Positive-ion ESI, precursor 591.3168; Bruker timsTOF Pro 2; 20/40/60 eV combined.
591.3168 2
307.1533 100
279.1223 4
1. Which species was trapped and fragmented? [2M+Na]+
2. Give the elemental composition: C16H20N4O
3. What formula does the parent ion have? C32H40N8NaO2+
4. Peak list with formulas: 307.1533 C16H20N4NaO+; 279.1223 C14H16N4NaO+
5. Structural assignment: Cc1nc(NC(=O)Cc2ccc(C3CCC3)cc2)nn1C
6. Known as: 2-(4-cyclobutylphenyl)-N-(1,5-dimethyl-1H-1,2,4-triazol-3-yl)acetamide
